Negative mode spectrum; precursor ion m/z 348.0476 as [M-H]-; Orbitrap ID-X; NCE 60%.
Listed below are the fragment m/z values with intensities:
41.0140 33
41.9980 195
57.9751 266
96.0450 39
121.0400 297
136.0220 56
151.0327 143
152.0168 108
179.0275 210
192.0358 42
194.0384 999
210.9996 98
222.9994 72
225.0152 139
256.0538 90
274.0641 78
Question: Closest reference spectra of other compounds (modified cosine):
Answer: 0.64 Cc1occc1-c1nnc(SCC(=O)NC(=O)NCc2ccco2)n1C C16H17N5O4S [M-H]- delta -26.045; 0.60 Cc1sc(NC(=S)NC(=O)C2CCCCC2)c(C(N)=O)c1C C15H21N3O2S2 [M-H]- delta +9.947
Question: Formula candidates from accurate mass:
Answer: C17H14Cl2FN3 (0.0 ppm), C10H22Cl2N3O2PS (+0.4 ppm), C12H11ClF3N5O2 (-1.3 ppm), C15H15N3O3S2 (-1.7 ppm); 53 CHNOPSFCl formulas within 5 ppm
Question: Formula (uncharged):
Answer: C15H15N3O3S2
Question: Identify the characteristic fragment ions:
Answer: 41.9980 = cyanate
Question: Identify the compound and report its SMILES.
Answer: Cc1sc2nc(SCC(=O)NCc3ccco3)[nH]c(=O)c2c1C
Question: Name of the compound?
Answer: 2-[(5,6-dimethyl-4-oxo-3,4-dihydrothieno[2,3-d]pyrimidin-2-yl)sulfanyl]-N-(2-furylmethyl)acetamide
